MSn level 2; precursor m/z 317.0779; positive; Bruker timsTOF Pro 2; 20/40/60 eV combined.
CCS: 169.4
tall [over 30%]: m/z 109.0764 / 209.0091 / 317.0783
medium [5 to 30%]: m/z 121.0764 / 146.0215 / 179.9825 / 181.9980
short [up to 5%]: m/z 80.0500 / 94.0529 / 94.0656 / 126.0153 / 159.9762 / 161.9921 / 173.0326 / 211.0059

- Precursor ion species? [M+H]+
- Give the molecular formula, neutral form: C13H12ClF3N4
- Structure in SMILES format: FC(F)(F)c1cnc(N2CCc3c(ncn3C)C2)c(Cl)c1
